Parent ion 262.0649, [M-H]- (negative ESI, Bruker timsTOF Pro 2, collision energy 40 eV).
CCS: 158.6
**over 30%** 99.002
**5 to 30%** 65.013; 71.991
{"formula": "C12H13N3O2S", "fragments": "99.002 C3H3N2S-", "rdbe": "8", "groups": "methoxy, urea, benzene ring, thiazole", "smiles": "COc1cccc(CNC(=O)Nc2nccs2)c1"}
